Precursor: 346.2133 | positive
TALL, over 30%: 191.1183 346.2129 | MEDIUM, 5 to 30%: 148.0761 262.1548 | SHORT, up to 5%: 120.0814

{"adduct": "[M+H]+", "formula": "C19H27N3O3", "fragments": "262.1548 C14H20N3O2+; 191.1183 C11H15N2O+; 148.0761 C9H10NO+", "smiles": "CNC(=O)c1ccc(CN(C)CC(=O)N2CCOCC2C2CC2)cc1", "instrument": "Bruker timsTOF Pro 2", "collision_energy": "20 eV", "ccs": "186.7"}
